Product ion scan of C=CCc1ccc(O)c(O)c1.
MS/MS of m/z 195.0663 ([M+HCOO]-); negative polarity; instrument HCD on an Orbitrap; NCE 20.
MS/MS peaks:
[195.0658] 100
[177.0552] 4
[151.0764] 7 C9H11O2-
[121.0293] 37 C7H5O2-
[73.0291] 50
[41.0029] 14
